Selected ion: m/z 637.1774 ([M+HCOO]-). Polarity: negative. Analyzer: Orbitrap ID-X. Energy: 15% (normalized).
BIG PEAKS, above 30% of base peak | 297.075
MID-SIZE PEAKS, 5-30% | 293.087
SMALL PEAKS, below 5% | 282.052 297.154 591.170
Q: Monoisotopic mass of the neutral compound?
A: 592.1792
Q: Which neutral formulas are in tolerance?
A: C28H32O14 (0.0 ppm), C25H28Cl2F2N10O (-0.1 ppm), C25H27ClF6N6O2 (+0.6 ppm), C24H34ClFN4O8S (+3.7 ppm), C22H30F2N6O9S (+4.9 ppm); 415 CHNOPSFCl formulas within 5 ppm
Q: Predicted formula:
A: C28H32O14
Q: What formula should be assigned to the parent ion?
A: C29H33O16-
Q: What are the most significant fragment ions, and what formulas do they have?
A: 293.087 C11H17O9-
Q: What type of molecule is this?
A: Phenylpropanoids and polyketides > Isoflavonoids > Isoflavonoid O-glycosides
Q: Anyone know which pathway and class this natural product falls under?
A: Shikimates and Phenylpropanoids / Isoflavonoids / Isoflavones
Q: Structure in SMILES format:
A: COc1ccc(-c2coc3c(OC)c(OC4OC(COC5OCC(O)(CO)C5O)C(O)C(O)C4O)ccc3c2=O)cc1
Q: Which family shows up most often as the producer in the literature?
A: Rutaceae
